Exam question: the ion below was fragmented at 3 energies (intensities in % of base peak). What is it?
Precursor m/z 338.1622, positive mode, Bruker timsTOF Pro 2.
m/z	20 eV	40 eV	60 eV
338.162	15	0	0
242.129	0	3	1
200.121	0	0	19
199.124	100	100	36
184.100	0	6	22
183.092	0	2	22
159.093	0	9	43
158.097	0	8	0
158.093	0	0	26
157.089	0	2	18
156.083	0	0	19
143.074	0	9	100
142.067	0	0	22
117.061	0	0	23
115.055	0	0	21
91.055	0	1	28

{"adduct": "[M+H]+", "fragments": "199.124 C13H15N2+; 184.100 C12H12N2+; 183.092 C12H11N2+; 159.093 C10H11N2+; 156.083 C11H10N+; 142.067 C10H8N+; 91.055 C7H7+", "formula": "C18H19N5O2", "smiles": "Cc1cc(C)n(-c2ccc(C(C)NC(=O)c3c[nH]c(=O)cn3)cc2)n1", "name": "N-{1-[4-(3,5-dimethyl-1H-pyrazol-1-yl)phenyl]ethyl}-5-oxo-4,5-dihydropyrazine-2-carboxamide"}
